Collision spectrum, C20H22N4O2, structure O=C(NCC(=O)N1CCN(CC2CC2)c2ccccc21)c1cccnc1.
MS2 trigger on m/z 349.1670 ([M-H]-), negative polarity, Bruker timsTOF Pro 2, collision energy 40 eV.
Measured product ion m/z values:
{"mz": [78.034, 92.051, 117.046, 132.069, 133.041, 161.036, 187.124], "I": [24, 25, 820, 643, 175, 999, 334], "assignment": ["C5H4N-", "C6H6N-", "C7H5N2-", "C8H8N2-", "C7H5N2O-", "C8H5N2O2-", "C12H15N2-"]}
Ion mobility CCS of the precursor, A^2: 185.5
